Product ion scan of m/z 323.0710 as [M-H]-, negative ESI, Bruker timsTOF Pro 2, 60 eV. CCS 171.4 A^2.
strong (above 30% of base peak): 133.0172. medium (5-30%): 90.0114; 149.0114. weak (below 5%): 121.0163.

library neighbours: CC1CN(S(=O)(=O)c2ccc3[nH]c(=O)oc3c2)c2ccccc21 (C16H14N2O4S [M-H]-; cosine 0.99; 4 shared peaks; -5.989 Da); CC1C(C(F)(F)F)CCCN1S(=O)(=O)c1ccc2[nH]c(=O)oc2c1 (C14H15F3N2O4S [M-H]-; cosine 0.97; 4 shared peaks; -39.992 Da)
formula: C14H16N2O5S
fragments: 133.0172 C7H3NO2-
rdbe: 8
smiles: O=c1[nH]c2ccc(S(=O)(=O)N3CCOCC3C3CC3)cc2o1
name: 6-[(3-cyclopropylmorpholin-4-yl)sulfonyl]-2,3-dihydro-1,3-benzoxazol-2-one
